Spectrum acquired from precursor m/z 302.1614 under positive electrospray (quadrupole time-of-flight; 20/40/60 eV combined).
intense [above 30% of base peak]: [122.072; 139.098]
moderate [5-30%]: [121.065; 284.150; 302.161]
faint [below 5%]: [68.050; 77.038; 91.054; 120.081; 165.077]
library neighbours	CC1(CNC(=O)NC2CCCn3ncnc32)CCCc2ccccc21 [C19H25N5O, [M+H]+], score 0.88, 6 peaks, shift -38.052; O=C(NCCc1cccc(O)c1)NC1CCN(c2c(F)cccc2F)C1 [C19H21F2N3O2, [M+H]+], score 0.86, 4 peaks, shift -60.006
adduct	[M+H]+
candidate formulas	C15H19N5O2 (+0.8 ppm), C12H23ClF3N3 (+2.9 ppm), C9H21F2N5O4 (-6.8 ppm), C13H18F3N5 (+8.9 ppm), C11H25ClFN3O3 (-9.0 ppm); 23 CHNOPSFCl formulas within 10 ppm
formula	C15H19N5O2
fragments	139.098 C6H11N4+; 122.072 C6H8N3+; 121.065 C8H9O+
diagnostic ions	91.054 = benzyl/tropylium, 77.038 = phenyl
smiles	O=C(NCc1cccc(CO)c1)NC1CCCn2ncnc21
